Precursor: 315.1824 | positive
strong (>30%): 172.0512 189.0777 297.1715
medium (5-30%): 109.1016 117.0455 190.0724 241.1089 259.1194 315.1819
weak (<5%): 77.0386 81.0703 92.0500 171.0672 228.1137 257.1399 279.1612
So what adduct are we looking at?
[M+H]+
Formula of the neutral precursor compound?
C17H22N4O2
Identify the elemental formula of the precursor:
C17H23N4O2+
Known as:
1-phenyl-N-(2,2,5,5-tetramethyloxolan-3-yl)-1H-1,2,4-triazole-3-carboxamide
Annotation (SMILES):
CC1(C)CC(NC(=O)c2ncn(-c3ccccc3)n2)C(C)(C)O1
Instrument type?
Bruker timsTOF Pro 2
Energy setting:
20/40/60 eV combined
CCS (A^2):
180.8
